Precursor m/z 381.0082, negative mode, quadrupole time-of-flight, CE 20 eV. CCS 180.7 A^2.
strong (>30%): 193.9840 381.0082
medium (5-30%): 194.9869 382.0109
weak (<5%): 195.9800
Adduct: [M-H]-
Candidate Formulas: C17H10ClF3N2OS (+0.1 ppm), C11H10Cl2F2N6O3 (-1.2 ppm), C10H15N4O6PS2 (-4.2 ppm), C12H19Cl2F2O3PS (+4.5 ppm), C22H10Cl2F2 (+7.1 ppm); 206 CHNOPSFCl formulas within 10 ppm
Formula: C17H10ClF3N2OS
Fragments: 193.9840 C9H5ClNS-
Rdbe: 12
Groups: amide, benzene ring, thiazole, trifluoromethyl, aryl chloride
Smiles: O=C(Nc1ccccc1C(F)(F)F)c1cnc(-c2ccccc2Cl)s1
Name: 2-(2-chlorophenyl)-N-[2-(trifluoromethyl)phenyl]-1,3-thiazole-5-carboxamide
